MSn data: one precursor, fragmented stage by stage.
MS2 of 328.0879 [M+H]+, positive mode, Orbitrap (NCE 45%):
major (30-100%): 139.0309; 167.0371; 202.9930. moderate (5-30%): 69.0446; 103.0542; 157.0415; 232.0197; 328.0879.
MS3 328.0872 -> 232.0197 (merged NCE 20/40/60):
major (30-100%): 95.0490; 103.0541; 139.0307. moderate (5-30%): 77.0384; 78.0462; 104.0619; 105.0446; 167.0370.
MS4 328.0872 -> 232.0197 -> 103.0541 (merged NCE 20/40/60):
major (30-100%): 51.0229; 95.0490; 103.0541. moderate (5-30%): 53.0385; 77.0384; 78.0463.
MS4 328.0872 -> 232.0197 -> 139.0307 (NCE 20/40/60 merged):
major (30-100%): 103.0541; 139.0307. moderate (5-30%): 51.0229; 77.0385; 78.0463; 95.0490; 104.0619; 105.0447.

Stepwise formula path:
C14H19ClN3O2S+ -(C5H8N2)-> C9H11ClNO2S+ -(CH4ClNO2S)-> C8H7+
C14H19ClN3O2S+ -(C5H8N2)-> C9H11ClNO2S+ -(CH3NO2S)-> C8H8Cl+
formula	C14H18ClN3O2S
smiles	Cc1cc(S(=O)(=O)NCCCn2ccnc2)c(C)cc1Cl
